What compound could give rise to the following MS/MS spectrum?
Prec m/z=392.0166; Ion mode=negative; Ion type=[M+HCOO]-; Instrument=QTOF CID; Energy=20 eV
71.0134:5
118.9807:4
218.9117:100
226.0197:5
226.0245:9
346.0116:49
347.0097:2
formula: C13H18BrNO3S
smiles: CC(C)CNC(=O)CCS(=O)(=O)c1cccc(Br)c1
name: 3-(3-bromobenzenesulfonyl)-N-(2-methylpropyl)propanamide
